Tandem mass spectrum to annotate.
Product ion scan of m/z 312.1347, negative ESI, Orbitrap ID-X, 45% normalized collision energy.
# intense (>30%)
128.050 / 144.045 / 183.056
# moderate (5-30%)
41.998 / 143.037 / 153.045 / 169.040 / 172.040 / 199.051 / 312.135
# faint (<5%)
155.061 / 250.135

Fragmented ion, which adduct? [M-H]-
Calculate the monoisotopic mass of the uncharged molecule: 313.1426
Dominant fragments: 199.051 C11H7N2O2-, 183.056 C11H7N2O-, 153.045 C10H5N2-, 144.045 C9H6NO-, 128.050 C9H6N-
Assign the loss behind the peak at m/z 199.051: C6H11NO
Neutral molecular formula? C17H19N3O3
Best-matching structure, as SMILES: CC1CCN(C(=O)CNC(=O)c2c[nH]c3ccccc3c2=O)C1
Name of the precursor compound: 4-hydroxy-N-[2-(3-methylpyrrolidin-1-yl)-2-oxoethyl]quinoline-3-carboxamide
